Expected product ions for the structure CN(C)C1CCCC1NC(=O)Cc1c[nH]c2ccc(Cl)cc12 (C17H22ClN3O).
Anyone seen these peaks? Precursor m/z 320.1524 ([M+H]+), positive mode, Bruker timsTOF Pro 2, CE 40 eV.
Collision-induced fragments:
# > 30 %
164.0269 [C9H7ClN+]
# 5–30 %
84.0812 [C5H10N+] 275.0951 [C15H16ClN2O+]
# ≤ 5 %
112.1127 [C7H14N+] 192.0221 [C10H7ClNO+] 209.0485 [C10H10ClN2O+]
